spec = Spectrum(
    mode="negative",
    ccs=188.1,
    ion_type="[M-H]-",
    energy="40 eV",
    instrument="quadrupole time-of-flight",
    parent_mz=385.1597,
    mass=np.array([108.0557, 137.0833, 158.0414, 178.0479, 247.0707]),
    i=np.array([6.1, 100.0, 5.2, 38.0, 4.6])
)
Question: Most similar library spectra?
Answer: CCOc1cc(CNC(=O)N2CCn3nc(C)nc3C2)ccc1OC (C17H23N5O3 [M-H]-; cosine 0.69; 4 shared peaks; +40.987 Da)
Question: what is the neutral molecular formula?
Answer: C19H20F2N6O
Question: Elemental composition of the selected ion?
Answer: C19H19F2N6O-
Question: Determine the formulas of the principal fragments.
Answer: 247.0707 C13H9F2N2O-; 178.0479 C10H6F2N-; 137.0833 C6H9N4-; 108.0557 C5H6N3-
Question: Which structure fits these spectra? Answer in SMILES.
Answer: Cc1nn(-c2ccc(F)cc2F)c(C)c1CC(=O)NCCNc1ncccn1
